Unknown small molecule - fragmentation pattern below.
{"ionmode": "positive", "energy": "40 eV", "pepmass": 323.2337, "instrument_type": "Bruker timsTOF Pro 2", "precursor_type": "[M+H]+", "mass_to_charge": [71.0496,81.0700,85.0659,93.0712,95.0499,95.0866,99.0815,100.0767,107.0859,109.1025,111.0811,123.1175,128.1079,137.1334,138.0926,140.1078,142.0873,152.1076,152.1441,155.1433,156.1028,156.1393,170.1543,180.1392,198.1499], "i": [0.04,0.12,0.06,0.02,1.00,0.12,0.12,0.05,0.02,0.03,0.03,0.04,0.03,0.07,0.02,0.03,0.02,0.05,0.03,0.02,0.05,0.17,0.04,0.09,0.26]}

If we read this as [M+H]+, the neutral should be 323.2337 - 1.0073 = 322.2264 Da.
Neutral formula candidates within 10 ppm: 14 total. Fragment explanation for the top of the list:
C11H30N8OS +0.3 ppm, 49%
C18H30N2O3 +2.4 ppm, 96%
C12H31N6O2P +5.6 ppm, 49%
C11H27FN8O2 +7.2 ppm, 49%
Given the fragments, C18H30N2O3 is the most plausible formula (+2.4 ppm; RDBE 5).
Interpreting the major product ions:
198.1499 C11H20NO2+, loss of C7H11NO
156.1393 C9H18NO+, loss of C9H13NO2
95.0866 C7H11+, loss of C11H20N2O3
95.0499 C6H7O+, loss of C12H24N2O2
81.0700 C6H9+, loss of C12H22N2O3
Structural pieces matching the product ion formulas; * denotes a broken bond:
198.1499 *C(=O)NCC1CCCOC1C(C)(C)C
95.0499 *Cc1ccc(C)o1
This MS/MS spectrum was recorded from Cc1ccc(CN(C)C(=O)NCC2CCCOC2C(C)(C)C)o1, which has the formula C18H30N2O3.
